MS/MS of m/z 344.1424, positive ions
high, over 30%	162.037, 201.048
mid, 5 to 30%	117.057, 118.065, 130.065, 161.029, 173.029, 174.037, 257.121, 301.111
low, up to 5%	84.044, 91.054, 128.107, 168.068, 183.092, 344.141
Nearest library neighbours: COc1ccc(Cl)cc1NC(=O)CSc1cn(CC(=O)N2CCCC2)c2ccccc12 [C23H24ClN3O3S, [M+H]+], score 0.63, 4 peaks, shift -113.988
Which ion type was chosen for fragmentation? [M+H]+
Exact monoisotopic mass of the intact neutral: 343.1354
Chemical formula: C18H21N3O2S
Formula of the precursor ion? C18H22N3O2S+
Which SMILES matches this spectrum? CC1CN(C(=O)Cn2cc(SCC#N)c3ccccc32)CC(C)O1
Instrument: Orbitrap ID-X
Collision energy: NCE 60%
